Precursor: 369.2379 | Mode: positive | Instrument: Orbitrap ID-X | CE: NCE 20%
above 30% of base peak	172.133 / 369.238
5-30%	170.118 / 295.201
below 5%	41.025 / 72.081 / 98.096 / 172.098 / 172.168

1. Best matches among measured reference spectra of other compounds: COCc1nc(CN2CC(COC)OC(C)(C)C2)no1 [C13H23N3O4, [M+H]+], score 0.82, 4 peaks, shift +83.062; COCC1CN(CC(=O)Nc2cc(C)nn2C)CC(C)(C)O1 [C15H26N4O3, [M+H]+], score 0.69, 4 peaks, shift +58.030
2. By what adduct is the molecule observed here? [M+H]+
3. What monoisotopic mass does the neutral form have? 368.2311
4. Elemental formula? C19H32N2O5
5. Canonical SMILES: CCCC(NC(C)C(=O)N1C(C(=O)O)CC2CCCCC21)C(=O)OCC
6. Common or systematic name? Perindopril
